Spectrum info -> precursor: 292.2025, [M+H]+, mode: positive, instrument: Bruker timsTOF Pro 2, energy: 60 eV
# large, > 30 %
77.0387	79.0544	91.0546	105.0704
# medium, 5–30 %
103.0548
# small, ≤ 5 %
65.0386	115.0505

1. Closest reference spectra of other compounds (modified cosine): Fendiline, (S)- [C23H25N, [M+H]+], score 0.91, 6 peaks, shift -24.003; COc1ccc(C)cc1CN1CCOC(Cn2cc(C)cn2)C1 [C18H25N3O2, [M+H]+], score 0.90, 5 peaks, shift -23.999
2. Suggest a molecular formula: C16H25N3O2
3. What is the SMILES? CCC(NCC(=O)NC(=O)NC)C(C)(C)c1ccccc1
